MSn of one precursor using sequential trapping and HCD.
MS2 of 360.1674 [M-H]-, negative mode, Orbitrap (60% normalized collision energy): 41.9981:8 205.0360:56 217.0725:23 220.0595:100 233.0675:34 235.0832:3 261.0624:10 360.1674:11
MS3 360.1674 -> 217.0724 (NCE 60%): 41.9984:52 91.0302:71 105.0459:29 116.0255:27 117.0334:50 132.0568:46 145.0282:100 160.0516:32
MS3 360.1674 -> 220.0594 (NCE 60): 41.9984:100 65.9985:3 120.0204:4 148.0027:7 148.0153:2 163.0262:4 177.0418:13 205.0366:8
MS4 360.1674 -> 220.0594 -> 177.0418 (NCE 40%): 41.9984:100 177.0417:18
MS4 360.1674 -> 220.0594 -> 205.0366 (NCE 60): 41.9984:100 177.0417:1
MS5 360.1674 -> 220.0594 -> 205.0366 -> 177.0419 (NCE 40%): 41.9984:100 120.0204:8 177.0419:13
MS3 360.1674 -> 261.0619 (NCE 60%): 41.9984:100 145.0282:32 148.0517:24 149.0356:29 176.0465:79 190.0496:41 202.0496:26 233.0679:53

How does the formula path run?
C17H22N5O4- -(C7H13NO2)-> C10H9N4O2-
C17H22N5O4- -(C8H14NO)-> C9H8N4O3- -(C2H3O)-> C7H5N4O2-
C17H22N5O4- -(C8H14NO)-> C9H8N4O3- -(CH3)-> C8H5N4O3- -(CO)-> C7H5N4O2-
C17H22N5O4- -(C6H13N)-> C11H9N4O4-
Provide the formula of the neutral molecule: C17H23N5O4. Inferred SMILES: Cn1c(=O)c2nc(CCC(=O)NC3CCCCC3)c(=O)[nH]c2n(C)c1=O.
